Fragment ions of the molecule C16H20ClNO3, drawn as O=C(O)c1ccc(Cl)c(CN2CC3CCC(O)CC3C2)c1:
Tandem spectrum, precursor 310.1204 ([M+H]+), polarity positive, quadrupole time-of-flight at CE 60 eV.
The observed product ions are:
BEGIN PEAKS
169.0058   100
141.0108   52
77.0396   35
123.0003   15
113.0159   10
125.0159   8
105.0341   6
89.0394   6
150.9951   3
END PEAKS
Collision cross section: 172.0
